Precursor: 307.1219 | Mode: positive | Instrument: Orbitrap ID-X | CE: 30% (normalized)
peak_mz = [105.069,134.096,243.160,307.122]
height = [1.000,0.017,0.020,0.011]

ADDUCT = [M+H]+
FORMULA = C14H18N4O2S
FRAGMENTS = 105.069 C8H9+
SMILES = Cc1cccc(CS(=O)(=O)N2CC(Cn3ccnn3)C2)c1
